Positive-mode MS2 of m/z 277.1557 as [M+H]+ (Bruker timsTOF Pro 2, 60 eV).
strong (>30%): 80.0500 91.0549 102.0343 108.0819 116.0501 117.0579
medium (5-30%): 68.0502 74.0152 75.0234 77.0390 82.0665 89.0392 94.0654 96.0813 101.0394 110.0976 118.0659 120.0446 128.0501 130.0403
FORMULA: C15H20N2O3
GROUPS: alcohol, methoxy, tertiary amine, nitrile, benzene ring, pyrrolidine
SMILES: COC1CC(CO)N(CCOc2cccc(C#N)c2)C1
